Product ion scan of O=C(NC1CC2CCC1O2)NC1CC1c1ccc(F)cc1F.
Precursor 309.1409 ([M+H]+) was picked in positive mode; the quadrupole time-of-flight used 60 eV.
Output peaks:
155.0539 = 12 C8H7F2N+; 153.0530 = 16 C9H7F2+; 151.0363 = 23 C9H5F2+; 133.0454 = 38; 127.0360 = 100 C7H5F2+; 96.0812 = 22 C6H10N+; 79.0550 = 18; 77.0399 = 16
Collision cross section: 168.2
